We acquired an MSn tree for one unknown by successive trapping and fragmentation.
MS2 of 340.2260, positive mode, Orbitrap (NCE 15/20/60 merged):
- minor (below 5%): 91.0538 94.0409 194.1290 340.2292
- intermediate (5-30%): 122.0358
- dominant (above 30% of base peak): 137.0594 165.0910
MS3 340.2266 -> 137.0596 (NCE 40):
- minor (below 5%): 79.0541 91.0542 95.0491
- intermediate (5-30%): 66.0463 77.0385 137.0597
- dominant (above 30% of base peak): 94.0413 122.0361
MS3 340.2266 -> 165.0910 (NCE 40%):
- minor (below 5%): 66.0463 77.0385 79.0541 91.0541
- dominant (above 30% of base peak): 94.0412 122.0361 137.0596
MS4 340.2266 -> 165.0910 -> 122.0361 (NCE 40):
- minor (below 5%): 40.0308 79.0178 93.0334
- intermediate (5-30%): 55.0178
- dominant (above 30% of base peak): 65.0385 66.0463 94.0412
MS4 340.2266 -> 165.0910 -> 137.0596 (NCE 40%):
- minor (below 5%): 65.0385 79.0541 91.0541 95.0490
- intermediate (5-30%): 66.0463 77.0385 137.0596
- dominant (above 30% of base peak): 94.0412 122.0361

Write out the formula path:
C22H30NO2+ -(C14H21N)-> C8H9O2+
C22H30NO2+ -(C12H17N)-> C10H13O2+ -(C3H7)-> C7H6O2+
C22H30NO2+ -(C12H17N)-> C10H13O2+ -(C2H4)-> C8H9O2+
In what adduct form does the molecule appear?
[M+H]+
What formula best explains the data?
C22H29NO2
Name:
N-(4-Ethoxy-3-methoxybenzyl)(1-phenylcyclopentyl)methanamine
Deduced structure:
CCOc1ccc(CNCC2(c3ccccc3)CCCC2)cc1OC
